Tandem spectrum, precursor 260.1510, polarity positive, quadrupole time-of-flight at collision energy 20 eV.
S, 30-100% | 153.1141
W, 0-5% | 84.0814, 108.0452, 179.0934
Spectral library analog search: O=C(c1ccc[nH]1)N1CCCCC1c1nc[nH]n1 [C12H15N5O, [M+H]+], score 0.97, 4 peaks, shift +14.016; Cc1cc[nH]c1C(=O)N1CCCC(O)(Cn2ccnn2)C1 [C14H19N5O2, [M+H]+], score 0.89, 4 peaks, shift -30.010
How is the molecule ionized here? [M+H]+
Formulas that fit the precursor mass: C13H17N5O (+1.6 ppm), C10H18FN5O2 (-2.8 ppm), C13H25NS2 (+3.4 ppm), C11H22N3O2P (-4.8 ppm), C8H17F4N5 (+6.6 ppm); 8 CHNOPSFCl formulas within 10 ppm
Best-fit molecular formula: C13H17N5O
What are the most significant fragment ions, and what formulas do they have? 153.1141 C7H13N4+, 84.0814 C5H10N+
functional_groups: amide, piperidine
Elucidated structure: Cc1cc[nH]c1C(=O)N1CCCCC1c1nc[nH]n1
